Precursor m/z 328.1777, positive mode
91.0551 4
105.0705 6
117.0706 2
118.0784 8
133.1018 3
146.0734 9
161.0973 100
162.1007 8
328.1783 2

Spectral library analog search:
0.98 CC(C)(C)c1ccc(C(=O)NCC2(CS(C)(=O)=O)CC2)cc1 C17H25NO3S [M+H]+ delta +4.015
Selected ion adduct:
[M+H]+
Based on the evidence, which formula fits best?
C17H21N5O2
Loss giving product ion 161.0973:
C6H9N5O
SMILES:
CC(C)(C)c1ccc(C(=O)N2CC(n3cc(C(N)=O)nn3)C2)cc1
Which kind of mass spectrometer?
Bruker timsTOF Pro 2
Which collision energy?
stepped 20/40/60 eV
CCS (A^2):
190.4
